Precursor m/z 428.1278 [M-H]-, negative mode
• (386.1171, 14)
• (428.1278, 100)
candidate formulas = C16H21ClF5N5O (-0.9 ppm), C21H23N3O5S (-1.8 ppm), C17H24F5N3S2 (+4.4 ppm), C15H21F2N9S2 (+5.0 ppm); 100 CHNOPSFCl formulas within 5 ppm
formula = C21H23N3O5S
precursor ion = C21H22N3O5S-
smiles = COc1ccc2c(c1)C1(CCN(S(=O)(=O)c3ccc(NC(C)=O)cc3)C1)C(=O)N2C
name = N-[4-({5-METHOXY-1-METHYL-2-OXO-1,2-DIHYDROSPIRO[INDOLE-3,3'-PYRROLIDIN]-1'-YL}SULFONYL)PHENYL]ACETAMIDE
instrument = Orbitrap ID-X
collision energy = NCE 20%
